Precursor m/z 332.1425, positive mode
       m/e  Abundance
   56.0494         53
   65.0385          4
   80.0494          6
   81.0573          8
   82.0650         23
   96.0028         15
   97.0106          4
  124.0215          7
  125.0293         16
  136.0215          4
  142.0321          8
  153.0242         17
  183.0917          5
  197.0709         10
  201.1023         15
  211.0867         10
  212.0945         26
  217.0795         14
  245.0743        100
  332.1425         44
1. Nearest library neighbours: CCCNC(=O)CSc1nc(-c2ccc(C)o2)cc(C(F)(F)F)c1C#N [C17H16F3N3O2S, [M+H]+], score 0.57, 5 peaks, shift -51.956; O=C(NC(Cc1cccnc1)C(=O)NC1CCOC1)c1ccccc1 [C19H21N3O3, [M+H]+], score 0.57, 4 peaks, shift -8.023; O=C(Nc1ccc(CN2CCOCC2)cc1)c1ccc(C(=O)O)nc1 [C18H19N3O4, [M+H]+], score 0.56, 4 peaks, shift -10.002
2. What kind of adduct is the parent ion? [M+H]+
3. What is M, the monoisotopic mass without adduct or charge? 331.1354
4. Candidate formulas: C17H21N3O2S (-0.7 ppm), C15H23FNO4P (+1.1 ppm), C17H18F5N (-2.2 ppm), C12H24F3N3S2 (-3.5 ppm), C10H24ClFN5O2P (+3.6 ppm); 26 CHNOPSFCl formulas within 5 ppm
5. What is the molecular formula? C17H21N3O2S
6. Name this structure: 1,5-dimethyl-4-[2-(4-morpholinyl)-2-thioxoethyl]-2-phenyl-1,2-dihydro-3H-pyrazol-3-one
7. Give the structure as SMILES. Cc1c(CC(=S)N2CCOCC2)c(=O)n(-c2ccccc2)n1C
8. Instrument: Orbitrap ID-X, MSn scans merged into one pseudo-MS2
9. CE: stepped or merged NCE 20/30/40/60
